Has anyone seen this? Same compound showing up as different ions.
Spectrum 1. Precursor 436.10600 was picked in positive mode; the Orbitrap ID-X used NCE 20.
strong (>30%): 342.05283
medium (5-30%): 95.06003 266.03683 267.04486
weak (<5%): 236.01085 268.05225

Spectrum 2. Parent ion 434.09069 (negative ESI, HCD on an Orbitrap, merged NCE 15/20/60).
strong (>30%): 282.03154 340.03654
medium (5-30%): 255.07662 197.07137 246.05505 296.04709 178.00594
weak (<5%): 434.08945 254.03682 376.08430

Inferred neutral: 435.0987 from 436.10600 as [M+H]+; 435.0980 from 434.09069 as [M-H]-
- Give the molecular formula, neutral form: C23H18ClN3O4
- Which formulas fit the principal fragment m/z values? from the [M-H]- precursor, 376.08430 C21H15ClN3O2-; 255.07662 C14H11N2O3-; 246.05505 C16H8NO2-; 197.07137 C12H9N2O-; 178.00594 C9H5ClNO-
- What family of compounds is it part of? Hydroxyquinolines
- Putative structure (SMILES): O=C(O)COc1ccccc1C(Nc1ccccn1)c1cc(Cl)c2cccnc2c1O
- Compound: Mcl1-IN-1
